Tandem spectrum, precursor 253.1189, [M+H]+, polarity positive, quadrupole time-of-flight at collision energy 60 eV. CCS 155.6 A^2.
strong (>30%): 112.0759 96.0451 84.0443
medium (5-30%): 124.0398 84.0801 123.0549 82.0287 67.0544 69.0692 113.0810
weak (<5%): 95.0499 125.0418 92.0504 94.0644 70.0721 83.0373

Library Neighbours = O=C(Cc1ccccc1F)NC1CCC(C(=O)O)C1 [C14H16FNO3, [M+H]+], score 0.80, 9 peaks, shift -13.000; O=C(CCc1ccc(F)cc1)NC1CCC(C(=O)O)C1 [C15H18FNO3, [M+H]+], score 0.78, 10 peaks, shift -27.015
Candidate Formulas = C12H16N2O4 (+2.4 ppm), C11H21ClO4 (-4.8 ppm), C10H13FN6O (-7.4 ppm), C13H17FN2S (+7.8 ppm); 14 CHNOPSFCl formulas within 10 ppm
Formula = C12H16N2O4
Smiles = Cc1cc(CC(=O)NC2CCC(C(=O)O)C2)no1
